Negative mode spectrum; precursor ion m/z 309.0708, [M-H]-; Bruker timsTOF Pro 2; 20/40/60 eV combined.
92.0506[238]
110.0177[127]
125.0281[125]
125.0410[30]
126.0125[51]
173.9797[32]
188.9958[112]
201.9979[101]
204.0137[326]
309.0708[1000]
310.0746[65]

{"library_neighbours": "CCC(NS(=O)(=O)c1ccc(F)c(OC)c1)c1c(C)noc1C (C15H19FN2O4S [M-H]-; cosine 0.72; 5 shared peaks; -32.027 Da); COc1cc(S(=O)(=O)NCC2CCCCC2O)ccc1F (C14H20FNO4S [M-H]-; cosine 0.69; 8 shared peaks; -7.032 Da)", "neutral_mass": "310.0787", "formula": "C14H15FN2O3S", "fragments": "204.0137 C7H7FNO3S-; 110.0177 C6H3FO-; 92.0506 C6H6N-", "smiles": "COc1ccc(S(=O)(=O)NCCc2cccnc2)cc1F"}
